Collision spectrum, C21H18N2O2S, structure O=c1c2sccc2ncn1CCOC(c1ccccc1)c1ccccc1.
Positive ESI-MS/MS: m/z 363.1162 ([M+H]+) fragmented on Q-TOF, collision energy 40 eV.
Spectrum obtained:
152.0626[114], 165.0708[113], 166.0777[59], 167.0864[1000]
Collision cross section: 182.4
